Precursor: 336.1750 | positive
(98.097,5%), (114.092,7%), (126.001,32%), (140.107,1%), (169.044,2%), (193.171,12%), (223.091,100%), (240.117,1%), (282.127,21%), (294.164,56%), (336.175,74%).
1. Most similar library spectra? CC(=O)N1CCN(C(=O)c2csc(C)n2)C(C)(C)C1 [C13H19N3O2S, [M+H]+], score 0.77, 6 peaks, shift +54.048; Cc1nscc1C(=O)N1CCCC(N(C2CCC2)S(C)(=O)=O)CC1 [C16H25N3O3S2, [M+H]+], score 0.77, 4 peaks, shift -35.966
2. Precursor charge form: [M+H]+
3. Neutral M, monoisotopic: 335.1667
4. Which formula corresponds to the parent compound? C17H25N3O2S
5. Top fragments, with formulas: 294.164 C15H24N3OS+, 282.127 C13H20N3O2S+, 223.091 C11H15N2OS+, 193.171 C12H21N2+, 126.001 C5H4NOS+, 114.092 C6H12NO+, 98.097 C6H12N+
6. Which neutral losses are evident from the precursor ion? C2H2O (ketene) to 294.164
7. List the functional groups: amide
8. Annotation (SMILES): CC(=O)N(C1CCC1)C1CCCN(C(=O)c2csnc2C)CC1
9. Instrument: Bruker timsTOF Pro 2
10. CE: 20 eV
11. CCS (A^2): 178.6
